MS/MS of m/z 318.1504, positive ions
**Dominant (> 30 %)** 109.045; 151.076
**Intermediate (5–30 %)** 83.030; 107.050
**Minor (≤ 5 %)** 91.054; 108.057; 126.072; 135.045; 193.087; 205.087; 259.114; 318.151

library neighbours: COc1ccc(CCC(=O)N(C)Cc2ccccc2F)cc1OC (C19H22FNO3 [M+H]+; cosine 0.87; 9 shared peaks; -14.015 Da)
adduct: [M+H]+
formula: C18H20FNO3
fragments: 126.072 C7H9FN+, 109.045 C7H6F+, 107.050 C7H7O+
rdbe: 9
name: 3-(3,4-dimethoxyphenyl)-N-[(4-fluorophenyl)methyl]propanamide
smiles: COc1ccc(CCC(=O)NCc2ccc(F)cc2)cc1OC
instrument: Bruker timsTOF Pro 2
collision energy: 20/40/60 eV combined
ccs: 177.1
